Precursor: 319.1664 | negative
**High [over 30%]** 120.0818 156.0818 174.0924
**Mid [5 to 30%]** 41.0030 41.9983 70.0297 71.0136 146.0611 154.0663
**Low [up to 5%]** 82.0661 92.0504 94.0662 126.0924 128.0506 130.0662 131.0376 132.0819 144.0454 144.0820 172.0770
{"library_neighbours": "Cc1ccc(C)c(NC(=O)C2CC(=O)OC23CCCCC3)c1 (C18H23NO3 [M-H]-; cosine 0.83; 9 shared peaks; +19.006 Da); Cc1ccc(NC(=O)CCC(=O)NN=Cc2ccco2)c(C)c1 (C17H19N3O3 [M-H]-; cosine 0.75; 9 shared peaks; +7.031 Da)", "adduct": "[M-H]-", "candidate_formulas": "C17H24N2O4 (+0.2 ppm), C15H26F2N2OS (+0.9 ppm), C12H25ClN6O2 (+2.9 ppm), C12H24F4N2O3 (+4.3 ppm), C15H29O5P (-4.9 ppm); 13 CHNOPSFCl formulas within 5 ppm", "formula": "C17H24N2O4", "diagnostic_ions": "41.9983 = cyanate", "rdbe": "7", "smiles": "CCc1ccccc1NC(=O)CC(NCC1CCCO1)C(=O)O", "instrument": "Orbitrap ID-X", "collision_energy": "NCE 60%"}
